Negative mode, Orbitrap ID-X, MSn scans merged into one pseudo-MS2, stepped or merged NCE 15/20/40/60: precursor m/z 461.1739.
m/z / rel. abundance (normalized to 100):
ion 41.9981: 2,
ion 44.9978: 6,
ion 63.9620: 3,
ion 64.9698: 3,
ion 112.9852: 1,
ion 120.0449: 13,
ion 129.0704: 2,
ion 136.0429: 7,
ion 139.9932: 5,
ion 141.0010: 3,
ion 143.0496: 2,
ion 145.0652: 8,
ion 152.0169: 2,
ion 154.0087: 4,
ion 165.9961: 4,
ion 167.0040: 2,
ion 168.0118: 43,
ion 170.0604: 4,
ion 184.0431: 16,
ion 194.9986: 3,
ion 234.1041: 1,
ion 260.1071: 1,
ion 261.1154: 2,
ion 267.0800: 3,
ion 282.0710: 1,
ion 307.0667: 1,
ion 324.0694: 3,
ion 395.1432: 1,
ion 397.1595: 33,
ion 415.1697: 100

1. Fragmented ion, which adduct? [M+HCOO]-
2. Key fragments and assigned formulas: 415.1697 C22H27N2O4S-; 184.0431 C8H10NO2S-; 168.0118 C7H6NO2S-; 165.9961 C7H4NO2S-; 154.0087 C7H6O2S-; 145.0652 C10H9O-; 139.9932 C6H4O2S-; 136.0429 C4H10NO2S-
3. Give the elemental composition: C22H28N2O4S
4. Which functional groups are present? amide, alcohol, sulfonamide, benzene ring
5. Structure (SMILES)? CCN(CC)S(=O)(=O)c1ccc(CNC(=O)C2(O)CCc3ccccc3C2)cc1
6. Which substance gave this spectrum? N-{[4-(diethylsulfamoyl)phenyl]methyl}-2-hydroxy-1,2,3,4-tetrahydronaphthalene-2-carboxamide
